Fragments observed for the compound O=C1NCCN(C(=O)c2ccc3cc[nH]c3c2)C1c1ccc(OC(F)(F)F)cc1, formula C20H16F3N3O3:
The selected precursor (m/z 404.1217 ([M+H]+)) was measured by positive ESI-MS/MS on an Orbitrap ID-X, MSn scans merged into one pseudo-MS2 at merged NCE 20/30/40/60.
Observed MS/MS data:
144.044 999
89.038 600
187.087 456
134.060 450
144.055 230
116.049 230
63.023 178
376.127 43
404.122 42
107.049 40
106.065 24
95.049 24
90.034 20
